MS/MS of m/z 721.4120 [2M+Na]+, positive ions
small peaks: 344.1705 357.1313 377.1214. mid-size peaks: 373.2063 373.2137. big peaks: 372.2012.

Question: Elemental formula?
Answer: C17H27N5O3
Question: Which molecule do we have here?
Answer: 3-[(1-methoxycyclobutyl)methyl]-1-[1-(4-methyl-3-oxo-3,4-dihydropyrazin-2-yl)piperidin-4-yl]urea
Question: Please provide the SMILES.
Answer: C1(CNC(=O)NC2CCN(c3nccn(C)c3=O)CC2)(OC)CCC1
Question: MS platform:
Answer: Bruker timsTOF Pro 2
Question: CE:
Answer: 60 eV
Question: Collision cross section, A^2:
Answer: 259.9
